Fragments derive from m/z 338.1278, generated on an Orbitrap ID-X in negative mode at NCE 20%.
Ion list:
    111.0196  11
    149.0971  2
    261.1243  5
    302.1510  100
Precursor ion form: [M+Cl]-
Possible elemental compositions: C16H21N3O3 (+0.4 ppm), C12H25F3NO2P (+3.0 ppm), C11H21F4N3O2 (+4.6 ppm); 11 CHNOPSFCl formulas within 5 ppm
Identify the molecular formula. C16H21N3O3
Neutral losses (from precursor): ClH (hydrogen chloride) to 302.1510
Suggested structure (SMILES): Cc1nonc1NC(=O)C(C)Oc1ccc(C(C)(C)C)cc1
Compound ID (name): 2-(4-tert-butylphenoxy)-N-(4-methyl-1,2,5-oxadiazol-3-yl)propanamide
